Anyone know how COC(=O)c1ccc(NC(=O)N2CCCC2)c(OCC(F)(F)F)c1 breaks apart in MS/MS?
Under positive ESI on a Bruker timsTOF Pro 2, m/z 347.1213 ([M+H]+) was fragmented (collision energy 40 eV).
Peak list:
 mass/charge   norm. int.   Annotation
      70.066         0.06       C4H8N+
      72.081         0.27      C4H10N+
      98.060         1.00      C5H8NO+
     178.050         0.07
     244.023         0.02  C10H5F3NO3+
Ion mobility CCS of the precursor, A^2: 175.8
